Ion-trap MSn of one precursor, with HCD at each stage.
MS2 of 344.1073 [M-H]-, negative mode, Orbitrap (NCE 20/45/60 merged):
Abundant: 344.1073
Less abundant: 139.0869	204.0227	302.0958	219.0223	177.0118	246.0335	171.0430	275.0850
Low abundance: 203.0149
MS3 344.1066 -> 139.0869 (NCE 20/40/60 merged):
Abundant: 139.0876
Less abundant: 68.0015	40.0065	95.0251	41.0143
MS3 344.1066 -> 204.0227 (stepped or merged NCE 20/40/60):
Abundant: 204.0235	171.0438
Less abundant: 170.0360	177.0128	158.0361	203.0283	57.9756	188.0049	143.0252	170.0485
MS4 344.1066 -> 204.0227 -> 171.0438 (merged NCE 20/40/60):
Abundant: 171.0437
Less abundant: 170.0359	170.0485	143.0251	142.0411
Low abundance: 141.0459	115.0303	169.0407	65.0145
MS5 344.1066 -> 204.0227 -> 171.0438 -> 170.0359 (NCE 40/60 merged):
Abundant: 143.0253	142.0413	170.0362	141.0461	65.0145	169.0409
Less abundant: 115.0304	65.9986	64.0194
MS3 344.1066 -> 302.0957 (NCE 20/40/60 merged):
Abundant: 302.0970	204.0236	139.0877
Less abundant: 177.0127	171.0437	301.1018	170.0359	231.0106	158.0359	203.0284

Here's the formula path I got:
C17H18N3O3S- -(C8H12O2)-> C9H6N3OS- -(HS)-> C9H5N3O- -(H)-> C9H4N3O-
C17H18N3O3S- -(C2H2O)-> C15H16N3O2S-
1. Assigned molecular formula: C17H19N3O3S
2. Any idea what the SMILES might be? CCC(CC)C(=O)Nc1nc(-c2ccc3c(c2)NC(=O)CO3)cs1
